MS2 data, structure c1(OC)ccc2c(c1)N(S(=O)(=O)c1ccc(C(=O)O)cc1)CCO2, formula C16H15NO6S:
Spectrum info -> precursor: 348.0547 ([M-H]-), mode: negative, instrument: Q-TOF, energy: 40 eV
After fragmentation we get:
# m/z abundance
164.0716 0.11
149.0477 0.02
139.9938 1.00
120.0218 0.14
76.0318 0.25
CCS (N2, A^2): 180.8
